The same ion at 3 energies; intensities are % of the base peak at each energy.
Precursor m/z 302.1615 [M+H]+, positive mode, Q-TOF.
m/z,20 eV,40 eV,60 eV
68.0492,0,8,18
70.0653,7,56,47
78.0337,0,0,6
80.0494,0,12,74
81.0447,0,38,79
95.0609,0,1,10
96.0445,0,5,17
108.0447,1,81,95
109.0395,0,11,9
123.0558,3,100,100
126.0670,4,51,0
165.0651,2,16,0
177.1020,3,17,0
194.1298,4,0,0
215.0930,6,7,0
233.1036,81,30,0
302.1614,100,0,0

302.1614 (C15H20N5O2+) dominates at low energy and 123.0558 (C6H7N2O+) at high energy.
{"fragments": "233.1036 C11H13N4O2+, 177.1020 C10H13N2O+, 165.0651 C8H9N2O2+, 126.0670 C5H8N3O+, 123.0558 C6H7N2O+, 109.0395 C5H5N2O+, 108.0447 C6H6NO+, 96.0445 C5H6NO+", "formula": "C15H19N5O2", "smiles": "c1cnn(CC(=O)NCc2ccncc2OC2CCNC2)c1", "name": "2-(1H-pyrazol-1-yl)-N-({3-[(3S)-pyrrolidin-3-yloxy]pyridin-4-yl}methyl)acetamide"}
